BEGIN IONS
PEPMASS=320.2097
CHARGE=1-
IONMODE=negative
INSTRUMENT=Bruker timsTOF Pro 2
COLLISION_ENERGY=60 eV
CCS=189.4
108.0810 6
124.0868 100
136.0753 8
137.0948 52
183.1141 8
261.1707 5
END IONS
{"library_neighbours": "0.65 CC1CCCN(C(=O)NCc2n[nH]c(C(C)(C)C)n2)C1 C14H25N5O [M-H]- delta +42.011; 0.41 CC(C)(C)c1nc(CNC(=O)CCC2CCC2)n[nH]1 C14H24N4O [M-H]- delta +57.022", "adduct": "[M-H]-", "formula": "C16H27N5O2", "fragments": "183.1141 C9H15N2O2-; 136.0753 C8H10NO-; 124.0868 C6H10N3-", "groups": "urea; pyrrolidine", "smiles": "CC(C)(C)c1nc(CNC(=O)N2CCC3(CCOCC3)C2)n[nH]1"}
